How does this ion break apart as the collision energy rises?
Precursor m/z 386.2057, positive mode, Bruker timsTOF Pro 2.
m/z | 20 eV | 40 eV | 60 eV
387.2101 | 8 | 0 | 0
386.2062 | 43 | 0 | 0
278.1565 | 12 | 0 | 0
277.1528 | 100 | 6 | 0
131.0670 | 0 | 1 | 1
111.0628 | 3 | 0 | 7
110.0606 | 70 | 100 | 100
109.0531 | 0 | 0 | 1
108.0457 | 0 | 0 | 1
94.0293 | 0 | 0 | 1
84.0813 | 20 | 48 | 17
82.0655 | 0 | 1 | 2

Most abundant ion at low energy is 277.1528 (C13H20F3N2O+); at high energy it is 110.0606 (C6H8NO+).
1. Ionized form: [M+H]+
2. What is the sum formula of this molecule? C19H26F3N3O2
3. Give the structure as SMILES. Cc1cnccc1OC1CCN(C(=O)NC2CCCC(C(F)(F)F)C2)CC1
